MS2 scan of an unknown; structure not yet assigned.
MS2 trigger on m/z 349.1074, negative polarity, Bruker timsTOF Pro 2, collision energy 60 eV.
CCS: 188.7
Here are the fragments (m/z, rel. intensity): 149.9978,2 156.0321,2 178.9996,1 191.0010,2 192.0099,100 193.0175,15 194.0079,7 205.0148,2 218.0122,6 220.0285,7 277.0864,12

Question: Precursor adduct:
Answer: [M-H]-
Question: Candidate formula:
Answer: C16H19ClN4O3
Question: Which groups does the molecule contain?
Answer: tertiary amine, carbamate, benzene ring, piperazine, pyrimidine, aryl chloride
Question: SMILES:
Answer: CCOC(=O)N1CCN(Cc2nc3ccc(Cl)cc3c(=O)[nH]2)CC1
Question: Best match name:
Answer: ethyl 4-[(6-chloro-4-oxo-3,4-dihydroquinazolin-2-yl)methyl]piperazine-1-carboxylate
